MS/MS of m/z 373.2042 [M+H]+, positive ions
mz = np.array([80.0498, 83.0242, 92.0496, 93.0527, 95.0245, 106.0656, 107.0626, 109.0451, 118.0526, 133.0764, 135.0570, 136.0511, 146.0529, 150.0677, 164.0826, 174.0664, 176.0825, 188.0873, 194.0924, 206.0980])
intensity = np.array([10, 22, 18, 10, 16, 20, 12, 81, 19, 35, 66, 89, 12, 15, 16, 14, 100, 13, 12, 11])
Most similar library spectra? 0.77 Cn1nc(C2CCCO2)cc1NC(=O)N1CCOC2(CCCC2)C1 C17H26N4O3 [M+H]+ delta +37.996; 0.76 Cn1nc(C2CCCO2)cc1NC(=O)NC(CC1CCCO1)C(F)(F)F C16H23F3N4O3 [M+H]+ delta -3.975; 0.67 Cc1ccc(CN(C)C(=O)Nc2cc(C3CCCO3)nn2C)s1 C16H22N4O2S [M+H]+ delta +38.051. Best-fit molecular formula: C20H25FN4O2. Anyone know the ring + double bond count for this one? 10. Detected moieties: urea, benzene ring, pyrrolidine, pyrazole, aryl fluoride. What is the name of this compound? 2-[(3-fluorophenyl)methyl]-N-[1-methyl-3-(oxolan-2-yl)-1H-pyrazol-5-yl]pyrrolidine-1-carboxamide. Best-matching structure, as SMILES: Cn1nc(C2CCCO2)cc1NC(=O)N1CCCC1Cc1cccc(F)c1. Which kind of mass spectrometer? Bruker timsTOF Pro 2. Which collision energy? 60 eV. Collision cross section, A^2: 188.8.
